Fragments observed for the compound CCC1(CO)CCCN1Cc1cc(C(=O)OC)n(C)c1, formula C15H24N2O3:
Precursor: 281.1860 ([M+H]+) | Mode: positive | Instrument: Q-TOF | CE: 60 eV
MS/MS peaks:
m/z: 65.0394 | I: 43
m/z: 68.0265 | I: 53
m/z: 78.0345 | I: 43
m/z: 79.0186 | I: 78
m/z: 80.0502 | I: 37
m/z: 83.0497 | I: 40
m/z: 92.0501 | I: 324
m/z: 93.0576 | I: 149
m/z: 94.0657 | I: 249
m/z: 106.0294 | I: 46
m/z: 109.0528 | I: 58
m/z: 120.0448 | I: 231
m/z: 122.0606 | I: 55
m/z: 124.0759 | I: 58
m/z: 138.0554 | I: 36
m/z: 152.0710 | I: 1000
